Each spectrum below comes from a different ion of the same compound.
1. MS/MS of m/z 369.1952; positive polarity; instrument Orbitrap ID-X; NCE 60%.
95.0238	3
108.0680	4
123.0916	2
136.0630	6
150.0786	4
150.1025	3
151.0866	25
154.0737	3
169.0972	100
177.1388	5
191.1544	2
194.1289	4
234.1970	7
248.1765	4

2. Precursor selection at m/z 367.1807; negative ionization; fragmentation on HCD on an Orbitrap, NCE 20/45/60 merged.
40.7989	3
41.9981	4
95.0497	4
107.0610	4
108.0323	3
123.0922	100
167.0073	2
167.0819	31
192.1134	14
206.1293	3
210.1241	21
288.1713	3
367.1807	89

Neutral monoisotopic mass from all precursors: 368.1879 from 369.1952 as [M+H]+, 368.1880 from 367.1807 as [M-H]-.
{"formula": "C17H28N4O3S", "fragments": "from the [M-H]- precursor, 210.1241 C10H16N3O2-; 192.1134 C10H14N3O-; 123.0922 C7H11N2-; 95.0497 C6H7O-; 41.9981 CNO-", "smiles": "CN=S1(=O)CCC2(CC1)CN(C(=O)c1nc[nH]c1C(C)(C)C)CCO2"}
